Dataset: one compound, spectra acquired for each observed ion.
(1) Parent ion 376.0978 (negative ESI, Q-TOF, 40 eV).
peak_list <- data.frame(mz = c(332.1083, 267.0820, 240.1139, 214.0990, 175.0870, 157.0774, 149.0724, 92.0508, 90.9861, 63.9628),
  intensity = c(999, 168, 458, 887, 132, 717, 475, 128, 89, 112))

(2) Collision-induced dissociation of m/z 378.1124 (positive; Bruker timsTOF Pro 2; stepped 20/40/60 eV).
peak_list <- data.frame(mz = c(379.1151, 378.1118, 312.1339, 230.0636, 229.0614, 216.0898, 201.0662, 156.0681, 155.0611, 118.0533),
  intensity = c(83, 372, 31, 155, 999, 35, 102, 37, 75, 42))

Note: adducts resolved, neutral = 377.1051 from 376.0978 as [M-H]-, 377.1051 from 378.1124 as [M+H]+.
FORMULA	C17H19N3O5S
FRAGMENTS	from the [M-H]- precursor, 332.1083 C16H18N3O3S-, 240.1139 C14H14N3O-, 214.0990 C12H12N3O-, 175.0870 C10H11N2O-, 157.0774 C10H9N2-
SMILES	C(=O)(c1ccc(-n2ncc(C(=O)O)c2C)cc1)N(C)C1CCS(=O)(=O)C1
